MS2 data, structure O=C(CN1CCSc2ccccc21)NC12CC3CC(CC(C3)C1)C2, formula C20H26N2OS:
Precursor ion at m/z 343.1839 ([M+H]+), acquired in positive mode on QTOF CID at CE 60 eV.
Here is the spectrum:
164.053;19 <C9H10NS+>
149.030;4 <C8H7NS+>
136.022;60 <C7H6NS+>
135.117;100 <C10H15+>
130.066;5 <C9H8N+>
109.011;7 <C6H5S+>
107.086;32 <C8H11+>
105.071;3
93.070;49 <C7H9+>
91.055;12
81.070;12 <C6H9+>
79.055;35 <C6H7+>
77.039;19 <C6H5+>
67.055;5
Collision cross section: 189.3
